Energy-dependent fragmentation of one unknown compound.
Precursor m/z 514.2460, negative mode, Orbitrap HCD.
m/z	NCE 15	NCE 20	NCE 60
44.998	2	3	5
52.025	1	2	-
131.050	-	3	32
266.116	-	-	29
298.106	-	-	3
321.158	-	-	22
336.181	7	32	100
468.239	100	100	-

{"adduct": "[M+HCOO]-", "fragments": "468.239 C28H30N5O2-, 131.050 C9H7O-", "formula": "C28H31N5O2", "class": "Pyrrolopyrimidines", "smiles": "CC1(C)C(=O)N(C2CCc3c(O)cccc32)c2nc(Nc3cccc(CN4CCCC4)c3)ncc21"}
